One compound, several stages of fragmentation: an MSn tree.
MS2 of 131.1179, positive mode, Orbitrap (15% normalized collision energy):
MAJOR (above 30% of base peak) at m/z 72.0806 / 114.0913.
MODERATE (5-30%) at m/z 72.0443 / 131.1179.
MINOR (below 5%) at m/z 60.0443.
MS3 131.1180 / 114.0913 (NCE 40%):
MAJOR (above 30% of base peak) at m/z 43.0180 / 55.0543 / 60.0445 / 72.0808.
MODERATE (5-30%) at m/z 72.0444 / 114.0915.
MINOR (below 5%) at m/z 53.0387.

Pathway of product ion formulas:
C6H15N2O+, minus H3N gives C6H12NO+
Question: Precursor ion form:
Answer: [M+H]+
Question: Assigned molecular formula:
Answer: C6H14N2O
Question: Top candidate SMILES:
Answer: CC(=O)NCCCCN
Question: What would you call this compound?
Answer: N-(4-aminobutyl)acetamide
